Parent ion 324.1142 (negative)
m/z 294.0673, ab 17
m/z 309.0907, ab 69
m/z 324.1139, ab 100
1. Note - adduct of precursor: [M-H]-
2. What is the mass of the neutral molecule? 325.1227
3. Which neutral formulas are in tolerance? C13H16F5N3O (+0.4 ppm), C11H13F2N9O (+1.1 ppm), C18H16FN3O2 (-3.6 ppm); 23 CHNOPSFCl formulas within 5 ppm
4. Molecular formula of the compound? C18H16FN3O2
5. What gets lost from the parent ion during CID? CH3 (a methyl radical) to 309.0907
6. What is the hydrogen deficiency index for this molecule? 12
7. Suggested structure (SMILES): c1(Nc2cccc(F)c2)n[nH]c2c1Cc1cc(OC)c(OC)cc1-2
8. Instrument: Orbitrap ID-X
9. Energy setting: 20% (normalized)
